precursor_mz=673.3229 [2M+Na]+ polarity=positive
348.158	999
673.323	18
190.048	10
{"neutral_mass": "325.1678", "formula": "C20H23NO3", "precursor_ion": "C40H46N2NaO6+", "smiles": "Cc1cccc(C2(NC(=O)c3occ4c3CCOC4)CCCC2)c1", "name": "N-[1-(3-methylphenyl)cyclopentyl]-4H,6H,7H-furo[3,4-c]pyran-1-carboxamide", "instrument": "Bruker timsTOF Pro 2", "collision_energy": "stepped 20/40/60 eV", "ccs": "249.2"}
